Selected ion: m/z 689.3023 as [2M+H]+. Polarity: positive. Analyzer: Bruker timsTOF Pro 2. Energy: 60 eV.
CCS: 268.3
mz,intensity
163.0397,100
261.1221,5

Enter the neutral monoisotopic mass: 344.1485. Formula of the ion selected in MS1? C34H41N8O8+. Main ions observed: 261.1221 C14H17N2O3+, 163.0397 C9H7O3+. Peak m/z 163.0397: C9H7O3+. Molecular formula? C17H20N4O4. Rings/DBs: 10. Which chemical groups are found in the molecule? amide; tertiary amine; benzene ring; piperazine. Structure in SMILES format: Cc1nc(CN2CCN(C(=O)c3ccc4c(c3)OCCO4)CC2)no1.
